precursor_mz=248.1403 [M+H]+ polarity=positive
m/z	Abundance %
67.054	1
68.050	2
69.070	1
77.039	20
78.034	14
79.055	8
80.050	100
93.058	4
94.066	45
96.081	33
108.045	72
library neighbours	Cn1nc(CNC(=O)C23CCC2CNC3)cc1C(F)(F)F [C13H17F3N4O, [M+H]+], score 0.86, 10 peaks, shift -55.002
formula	C13H17N3O2
fragments	108.045 C6H6NO+; 96.081 C6H10N+; 94.066 C6H8N+; 80.050 C5H6N+; 77.039 C6H5+
rdbe	7
smiles	O=C(NCc1ccc[nH]c1=O)C12CCC1CNC2
instrument	Bruker timsTOF Pro 2
collision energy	60 eV
